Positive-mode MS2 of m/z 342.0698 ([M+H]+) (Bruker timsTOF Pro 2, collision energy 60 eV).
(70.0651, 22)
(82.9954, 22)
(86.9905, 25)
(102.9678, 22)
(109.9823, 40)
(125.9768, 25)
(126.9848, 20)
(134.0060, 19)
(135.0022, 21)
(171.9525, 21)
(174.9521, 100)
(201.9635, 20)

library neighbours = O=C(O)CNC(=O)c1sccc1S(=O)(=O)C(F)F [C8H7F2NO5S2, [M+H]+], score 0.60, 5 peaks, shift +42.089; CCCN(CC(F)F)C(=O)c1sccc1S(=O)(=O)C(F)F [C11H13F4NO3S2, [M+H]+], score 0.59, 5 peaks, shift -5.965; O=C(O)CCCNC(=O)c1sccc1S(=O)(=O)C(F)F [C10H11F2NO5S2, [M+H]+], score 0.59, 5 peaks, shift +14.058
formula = C12H15N5O3S2
precursor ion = C12H16N5O3S2+
smiles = C1CCN(S(=O)(=O)c2ccsc2C(=O)NCc2c[nH]nn2)C1
